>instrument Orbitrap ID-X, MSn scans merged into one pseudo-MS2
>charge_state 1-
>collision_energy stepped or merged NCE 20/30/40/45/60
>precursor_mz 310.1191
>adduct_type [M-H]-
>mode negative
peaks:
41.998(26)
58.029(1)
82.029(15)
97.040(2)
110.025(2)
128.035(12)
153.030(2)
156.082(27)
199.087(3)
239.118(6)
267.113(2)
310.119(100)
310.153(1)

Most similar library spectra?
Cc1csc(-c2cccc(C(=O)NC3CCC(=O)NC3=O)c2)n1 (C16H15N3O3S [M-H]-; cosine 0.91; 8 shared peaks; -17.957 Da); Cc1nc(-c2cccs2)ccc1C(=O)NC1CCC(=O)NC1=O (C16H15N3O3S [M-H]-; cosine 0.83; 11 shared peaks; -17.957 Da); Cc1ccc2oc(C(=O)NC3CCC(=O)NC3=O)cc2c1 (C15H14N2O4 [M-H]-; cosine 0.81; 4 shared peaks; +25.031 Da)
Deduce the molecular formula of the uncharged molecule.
C17H17N3O3
Give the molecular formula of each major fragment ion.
239.118 C15H15N2O-; 156.082 C11H10N-; 82.029 C4H4NO-; 41.998 CNO-
What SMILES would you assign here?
Cc1ccc2nc(C)cc(C(=O)NC3CCC(=O)NC3=O)c2c1
